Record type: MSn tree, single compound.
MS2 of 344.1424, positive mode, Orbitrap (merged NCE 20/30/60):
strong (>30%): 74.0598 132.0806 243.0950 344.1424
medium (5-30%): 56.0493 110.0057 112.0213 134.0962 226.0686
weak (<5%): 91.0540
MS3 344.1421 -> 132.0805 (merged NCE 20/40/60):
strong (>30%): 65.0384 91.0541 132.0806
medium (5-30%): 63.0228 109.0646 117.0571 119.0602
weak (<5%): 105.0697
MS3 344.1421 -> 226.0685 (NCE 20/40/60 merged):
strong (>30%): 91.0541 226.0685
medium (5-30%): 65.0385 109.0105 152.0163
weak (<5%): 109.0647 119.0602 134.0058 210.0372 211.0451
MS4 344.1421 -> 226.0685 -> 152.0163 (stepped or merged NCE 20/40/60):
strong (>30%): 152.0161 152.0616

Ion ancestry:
C18H22N3O2S+ -(C9H12N2O2S)-> C9H10N+
C18H22N3O2S+ -(C4H10N2O2)-> C14H12NS+
Determine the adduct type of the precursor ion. [M+H]+. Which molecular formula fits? C18H21N3O2S. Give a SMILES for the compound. Cc1ccc(C2=NN(C(=O)CNCCO)C(c3cccs3)C2)cc1.
